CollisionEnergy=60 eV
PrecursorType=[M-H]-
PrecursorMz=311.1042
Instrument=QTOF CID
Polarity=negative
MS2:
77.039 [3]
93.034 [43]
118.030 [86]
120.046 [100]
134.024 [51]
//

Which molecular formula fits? C17H16N2O4. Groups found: amide; methoxy; benzene ring. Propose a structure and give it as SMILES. COc1ccccc1CNC(=O)Cn1c(=O)oc2ccccc21. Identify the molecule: N-[(2-methoxyphenyl)methyl]-2-(2-oxo-2,3-dihydro-1,3-benzoxazol-3-yl)acetamide.
